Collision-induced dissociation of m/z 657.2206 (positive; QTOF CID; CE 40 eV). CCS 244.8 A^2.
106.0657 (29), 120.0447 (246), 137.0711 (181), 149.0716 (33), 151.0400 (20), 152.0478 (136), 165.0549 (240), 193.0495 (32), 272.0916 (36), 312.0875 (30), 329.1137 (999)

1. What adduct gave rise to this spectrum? [2M+H]+
2. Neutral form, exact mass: 328.1059
3. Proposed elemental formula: C17H16N2O5
4. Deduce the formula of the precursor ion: C34H33N4O10+
5. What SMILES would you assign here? NC(=O)c1ccc(NC(=O)COc2ccc3c(c2)OCCO3)cc1
